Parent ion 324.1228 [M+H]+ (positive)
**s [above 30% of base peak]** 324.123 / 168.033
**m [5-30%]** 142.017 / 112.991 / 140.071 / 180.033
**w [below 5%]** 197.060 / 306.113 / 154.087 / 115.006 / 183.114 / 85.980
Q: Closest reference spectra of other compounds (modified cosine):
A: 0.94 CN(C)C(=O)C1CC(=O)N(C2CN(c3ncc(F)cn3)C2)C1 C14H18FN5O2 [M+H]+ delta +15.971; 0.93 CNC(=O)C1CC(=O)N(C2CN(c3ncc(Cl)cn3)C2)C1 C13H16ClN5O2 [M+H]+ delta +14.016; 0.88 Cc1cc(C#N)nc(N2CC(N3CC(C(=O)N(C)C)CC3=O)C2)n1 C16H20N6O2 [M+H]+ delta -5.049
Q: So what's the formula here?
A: C14H18ClN5O2
Q: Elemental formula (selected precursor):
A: C14H19ClN5O2+
Q: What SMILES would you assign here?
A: CN(C)C(=O)C1CC(=O)N(C2CN(c3ncc(Cl)cn3)C2)C1
Q: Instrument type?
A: Bruker timsTOF Pro 2
Q: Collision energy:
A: stepped 20/40/60 eV
Q: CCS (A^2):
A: 166.6
